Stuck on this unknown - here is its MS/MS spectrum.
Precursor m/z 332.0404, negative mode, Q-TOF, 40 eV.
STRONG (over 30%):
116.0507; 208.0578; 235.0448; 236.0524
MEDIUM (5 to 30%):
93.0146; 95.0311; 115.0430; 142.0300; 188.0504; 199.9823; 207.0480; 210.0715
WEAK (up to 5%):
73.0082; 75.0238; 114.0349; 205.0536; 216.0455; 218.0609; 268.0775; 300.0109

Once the [M-H]- adduct is accounted for, M = 332.0404 + 1.0073 = 333.0477 Da.
Accurate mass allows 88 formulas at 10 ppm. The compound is C16H12FNO4S (+1.7 ppm, 11 rings plus double bonds).
Assigned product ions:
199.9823 C7H3FNO3S-, loss of C9H8O
116.0507 C8H6N-, loss of C8H5FO4S
115.0430 C8H5N-, loss of C8H6FO4S
95.0311 C6H4F-, loss of C10H7NO4S
93.0146 C6H2F-, loss of C10H9NO4S
The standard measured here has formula C16H12FNO4S and structure C#Cc1cccc(NS(=O)(=O)c2cc(F)ccc2C(=O)OC)c1.
